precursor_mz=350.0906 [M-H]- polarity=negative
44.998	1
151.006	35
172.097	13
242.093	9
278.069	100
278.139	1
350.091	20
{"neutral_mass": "351.0986", "candidate_formulas": "C16H18ClN3O4 (-2.0 ppm), C9H17F4N5O3S (-2.7 ppm), C7H17ClF3N9S (+3.0 ppm), C10H21F3N3O3PS (-4.2 ppm); 47 CHNOPSFCl formulas within 5 ppm", "formula": "C16H18ClN3O4", "smiles": "O=C(O)CCN(CC1CCCO1)C(=O)c1cnn2cccc(Cl)c12", "instrument": "Orbitrap ID-X", "collision_energy": "NCE 20"}
